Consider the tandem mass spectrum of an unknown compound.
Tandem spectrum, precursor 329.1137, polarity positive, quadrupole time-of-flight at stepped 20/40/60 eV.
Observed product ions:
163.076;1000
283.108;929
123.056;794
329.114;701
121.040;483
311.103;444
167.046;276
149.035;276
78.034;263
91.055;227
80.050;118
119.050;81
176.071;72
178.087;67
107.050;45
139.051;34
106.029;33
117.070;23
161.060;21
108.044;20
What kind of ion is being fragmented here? [M+H]+. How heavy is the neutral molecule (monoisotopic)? 328.1059. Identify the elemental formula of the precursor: C17H17N2O5+. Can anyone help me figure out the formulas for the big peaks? 283.108 C16H15N2O3+, 163.076 C10H11O2+, 123.056 C6H7N2O+. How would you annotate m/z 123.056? C6H7N2O+. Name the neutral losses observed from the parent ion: CH2O2 (formic acid (or H2O + CO)) to 283.108. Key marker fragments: 91.055 = benzyl/tropylium. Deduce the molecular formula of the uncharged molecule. C17H16N2O5. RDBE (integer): 11. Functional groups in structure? carboxylic acid, amide, benzene ring, pyridine. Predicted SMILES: O1CCOc2ccc(C(C)NC(=O)c3ccc(C(=O)O)nc3)cc21.
